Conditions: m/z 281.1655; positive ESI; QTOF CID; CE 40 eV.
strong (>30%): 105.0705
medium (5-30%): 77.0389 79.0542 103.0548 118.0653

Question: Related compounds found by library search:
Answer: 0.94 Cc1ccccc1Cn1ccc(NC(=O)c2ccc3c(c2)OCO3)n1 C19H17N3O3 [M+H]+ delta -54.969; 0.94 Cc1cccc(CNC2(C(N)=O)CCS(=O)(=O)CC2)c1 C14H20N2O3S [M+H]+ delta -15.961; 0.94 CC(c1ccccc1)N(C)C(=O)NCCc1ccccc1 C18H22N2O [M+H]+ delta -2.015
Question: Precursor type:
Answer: [M+H-CH3OH]+
Question: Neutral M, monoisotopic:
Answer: 312.1838
Question: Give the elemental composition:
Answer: C19H24N2O2
Question: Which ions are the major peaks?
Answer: 105.0705 C8H9+, 79.0542 C6H7+, 77.0389 C6H5+
Question: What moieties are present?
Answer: methoxy; urea; benzene ring
Question: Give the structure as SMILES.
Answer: COCc1ccccc1CNC(=O)N(C)Cc1ccccc1C
